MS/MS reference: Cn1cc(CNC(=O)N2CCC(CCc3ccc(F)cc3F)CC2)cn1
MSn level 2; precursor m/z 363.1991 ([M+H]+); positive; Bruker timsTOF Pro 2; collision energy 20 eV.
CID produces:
83.0602/100; 363.1996/58; 252.1201/42; 281.1461/30; 138.0667/8; 224.1249/7; 226.1401/4; 95.0602/4; 127.0360/2
